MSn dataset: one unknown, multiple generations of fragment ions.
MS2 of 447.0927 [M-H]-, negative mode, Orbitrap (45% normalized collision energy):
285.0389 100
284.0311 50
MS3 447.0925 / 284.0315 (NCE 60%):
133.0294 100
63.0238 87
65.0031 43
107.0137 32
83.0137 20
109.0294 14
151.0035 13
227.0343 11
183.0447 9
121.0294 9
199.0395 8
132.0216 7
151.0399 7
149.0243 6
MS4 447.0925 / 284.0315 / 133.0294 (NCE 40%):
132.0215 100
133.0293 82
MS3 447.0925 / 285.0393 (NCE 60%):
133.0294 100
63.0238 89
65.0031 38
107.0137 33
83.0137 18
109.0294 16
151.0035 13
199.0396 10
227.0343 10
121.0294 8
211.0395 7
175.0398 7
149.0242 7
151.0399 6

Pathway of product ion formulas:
C21H19O11-, minus C6H11O5 gives C15H8O6-, minus C7H3O4 gives C8H5O2-
C21H19O11-, minus C6H10O5 gives C15H9O6-
Give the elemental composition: C21H20O11. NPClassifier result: Shikimates and Phenylpropanoids > Flavonoids > Flavones. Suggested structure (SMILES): O=c1cc(-c2ccc(O)c(O)c2)oc2cc(OC3OC(CO)C(O)C(O)C3O)cc(O)c12. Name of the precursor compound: Cynaroside.
